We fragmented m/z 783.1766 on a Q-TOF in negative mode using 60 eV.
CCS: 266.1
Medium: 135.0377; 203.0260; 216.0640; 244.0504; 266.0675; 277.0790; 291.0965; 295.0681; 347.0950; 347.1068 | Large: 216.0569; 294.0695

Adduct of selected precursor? [2M-H]-
Neutral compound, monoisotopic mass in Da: 392.0921
Chemical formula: C20H13FN4O4
Formula, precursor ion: C40H25F2N8O8-
Can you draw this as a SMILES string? O=C1CCC2(C(=O)O)N1c1cc(F)ccc1-c1nc(=O)c(-c3ccccc3)nn12
